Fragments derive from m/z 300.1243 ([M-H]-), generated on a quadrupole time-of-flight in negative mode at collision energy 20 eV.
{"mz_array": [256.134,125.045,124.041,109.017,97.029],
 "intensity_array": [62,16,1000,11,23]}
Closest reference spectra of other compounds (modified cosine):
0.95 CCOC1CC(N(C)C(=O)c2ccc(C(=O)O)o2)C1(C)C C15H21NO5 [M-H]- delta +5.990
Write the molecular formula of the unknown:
C17H19NO4
Write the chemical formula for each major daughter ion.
256.134 C16H18NO2-; 124.041 C6H6NO2-
Suggested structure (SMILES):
Cc1ccc(CC(C)N(C)C(=O)c2ccc(C(=O)O)o2)cc1
